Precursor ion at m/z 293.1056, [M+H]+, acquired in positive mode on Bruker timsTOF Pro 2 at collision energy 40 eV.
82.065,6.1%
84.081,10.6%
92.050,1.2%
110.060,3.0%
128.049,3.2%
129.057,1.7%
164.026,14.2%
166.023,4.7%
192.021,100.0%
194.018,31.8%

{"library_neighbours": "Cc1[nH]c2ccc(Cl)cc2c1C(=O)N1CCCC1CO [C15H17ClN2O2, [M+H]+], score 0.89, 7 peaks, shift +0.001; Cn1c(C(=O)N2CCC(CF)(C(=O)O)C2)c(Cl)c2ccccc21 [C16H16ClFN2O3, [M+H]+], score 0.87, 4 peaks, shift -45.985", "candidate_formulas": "C8H17ClN8S (-0.7 ppm), C15H17ClN2O2 (+1.6 ppm), C13H22ClO3P (-4.1 ppm), C9H19ClF2N2O4 (-6.2 ppm), C8H13F5N4O2 (+8.4 ppm); 43 CHNOPSFCl formulas within 10 ppm", "formula": "C15H17ClN2O2", "fragments": "192.021 C10H7ClNO+; 164.026 C9H7ClN+; 128.049 C9H6N+; 110.060 C6H8NO+; 84.081 C5H10N+; 82.065 C5H8N+", "rdbe": "8", "smiles": "c12ccc(Cl)cc1c(C(=O)N1CCC(C)(O)C1)c(C)[nH]2"}
